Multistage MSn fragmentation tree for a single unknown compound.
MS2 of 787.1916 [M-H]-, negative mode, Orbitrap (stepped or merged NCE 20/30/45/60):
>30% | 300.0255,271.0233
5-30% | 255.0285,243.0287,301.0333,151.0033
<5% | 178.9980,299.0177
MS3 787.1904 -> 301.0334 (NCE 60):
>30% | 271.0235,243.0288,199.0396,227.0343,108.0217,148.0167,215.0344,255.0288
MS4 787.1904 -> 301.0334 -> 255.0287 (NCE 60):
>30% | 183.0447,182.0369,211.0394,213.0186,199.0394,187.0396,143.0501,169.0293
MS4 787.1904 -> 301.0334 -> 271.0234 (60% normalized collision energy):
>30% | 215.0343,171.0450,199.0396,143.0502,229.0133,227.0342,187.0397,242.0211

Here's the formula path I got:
C33H39O22- -(C18H30O15)-> C15H9O7- -(CH2O2)-> C14H7O5-
C33H39O22- -(C18H30O15)-> C15H9O7- -(CH2O)-> C14H7O6-
Formula	C33H40O22
Class	Flavonoid glycosides
Np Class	Shikimates and Phenylpropanoids; Flavonoids; Flavonols
Smiles	OC1C(CO)OC(OC2C(Oc3c(-c4ccc(O)c(O)c4)oc4cc(O)cc(O)c4c3=O)OC(CO)C(O)C2O)C(OC2OC(CO)C(O)C(O)C2O)C1O
Reported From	Pisum sativum
